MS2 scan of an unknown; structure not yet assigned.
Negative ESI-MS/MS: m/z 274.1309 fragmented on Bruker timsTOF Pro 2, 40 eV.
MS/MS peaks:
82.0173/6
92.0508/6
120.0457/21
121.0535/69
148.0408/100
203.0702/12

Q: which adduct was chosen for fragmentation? [M-H]-. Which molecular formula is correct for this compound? C13H17N5O2. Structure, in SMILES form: CCCOc1ccc(NC(=O)Cn2cnnn2)c(C)c1.
